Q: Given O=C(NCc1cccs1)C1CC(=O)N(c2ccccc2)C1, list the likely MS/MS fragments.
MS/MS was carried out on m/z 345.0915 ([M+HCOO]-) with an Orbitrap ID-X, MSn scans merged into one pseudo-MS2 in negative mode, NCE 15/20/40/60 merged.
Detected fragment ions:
194.028[100]
82.996[66]
98.025[28]
44.998[25]
299.085[19]
41.998[19]
166.033[14]
97.017[10]
110.025[10]
86.991[6]
82.030[6]
55.019[6]
